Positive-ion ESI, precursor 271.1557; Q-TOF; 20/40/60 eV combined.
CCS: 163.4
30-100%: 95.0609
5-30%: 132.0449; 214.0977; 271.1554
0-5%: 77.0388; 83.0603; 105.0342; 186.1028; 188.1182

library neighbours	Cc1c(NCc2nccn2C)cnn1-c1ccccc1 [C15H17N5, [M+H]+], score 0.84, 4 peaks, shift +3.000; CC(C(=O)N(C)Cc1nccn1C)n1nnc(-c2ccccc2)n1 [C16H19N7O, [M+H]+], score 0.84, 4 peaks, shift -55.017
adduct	[M+H]+
formula	C15H18N4O
rdbe	9
smiles	Cn1ccnc1CNc1ccccc1C(=O)NC1CC1
